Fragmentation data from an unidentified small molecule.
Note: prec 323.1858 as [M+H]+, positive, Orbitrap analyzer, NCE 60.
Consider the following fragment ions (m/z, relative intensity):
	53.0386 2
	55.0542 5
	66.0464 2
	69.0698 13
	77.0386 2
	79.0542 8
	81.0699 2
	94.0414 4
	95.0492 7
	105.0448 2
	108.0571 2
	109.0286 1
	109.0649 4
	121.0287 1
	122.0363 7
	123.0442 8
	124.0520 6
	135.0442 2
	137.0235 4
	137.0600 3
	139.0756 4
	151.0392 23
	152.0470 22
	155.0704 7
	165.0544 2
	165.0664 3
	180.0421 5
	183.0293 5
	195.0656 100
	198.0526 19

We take [M+H]+, so the intact neutral weighs 323.1858 - 1.0073 = 322.1785 Da.
Even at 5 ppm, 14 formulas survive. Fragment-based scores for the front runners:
C11H26N6O3S -0.6 ppm, 24%
C18H26O5 +1.6 ppm, 98%
C16H28F2O2S +2.2 ppm, 89%
C13H27ClN4O3 +4.2 ppm, 47%
C12H27N4O4P +4.8 ppm, 27%
Preferred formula C18H26O5 -- +1.6 ppm, RDBE 6, strongest fragment support.
Peak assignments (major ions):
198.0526 C9H10O5+, loss of C9H17
195.0656 C10H11O4+, loss of C8H16O
152.0470 C8H8O3+, loss of C10H19O2
151.0392 C8H7O3+, loss of C10H20O2
69.0698 C5H9+, loss of C13H18O5
Cleavage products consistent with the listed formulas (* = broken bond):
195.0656 *C(=O)c1cc(OC)c(OC)cc1OC
69.0698 *C(C)CC(*)C
Best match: 3,5-dimethylcyclohexyl 2,4,5-trimethoxybenzoate (C18H26O5), SMILES COc1cc(OC)c(C(=O)OC2CC(C)CC(C)C2)cc1OC
